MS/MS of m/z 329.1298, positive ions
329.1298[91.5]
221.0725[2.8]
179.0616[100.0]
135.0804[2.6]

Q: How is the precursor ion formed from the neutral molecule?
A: [M+H]+
Q: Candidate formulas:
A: C18H17FN2O3 (+0.6 ppm), C16H19F3N2S (+1.3 ppm), C11H17FN8OS (-1.5 ppm), C13H18ClFN6O (+3.2 ppm); 31 CHNOPSFCl formulas within 5 ppm
Q: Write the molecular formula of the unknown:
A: C18H17FN2O3
Q: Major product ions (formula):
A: 179.0616 C9H8FN2O+
Q: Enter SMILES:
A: COc1ccc(C2CN(c3nc4ccc(F)cc4o3)CCO2)cc1
Q: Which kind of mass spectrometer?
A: Orbitrap ID-X
Q: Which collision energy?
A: 20% (normalized)
